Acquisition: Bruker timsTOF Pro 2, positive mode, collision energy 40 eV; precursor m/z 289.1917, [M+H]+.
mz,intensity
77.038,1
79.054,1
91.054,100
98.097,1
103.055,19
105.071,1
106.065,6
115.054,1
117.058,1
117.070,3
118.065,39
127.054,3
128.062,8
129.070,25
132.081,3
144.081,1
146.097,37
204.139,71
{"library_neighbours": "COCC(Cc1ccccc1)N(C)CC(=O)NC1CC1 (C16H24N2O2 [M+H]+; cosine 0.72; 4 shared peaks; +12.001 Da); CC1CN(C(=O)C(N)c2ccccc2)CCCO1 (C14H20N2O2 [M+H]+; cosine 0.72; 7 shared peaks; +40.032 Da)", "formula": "C17H24N2O2", "fragments": "204.139 C13H18NO+; 118.065 C8H8N+; 91.054 C7H7+", "diagnostic_ions": "91.054 = benzyl/tropylium", "smiles": "CC(C)C1(O)CN(C(C(=O)NC2CC2)c2ccccc2)C1"}
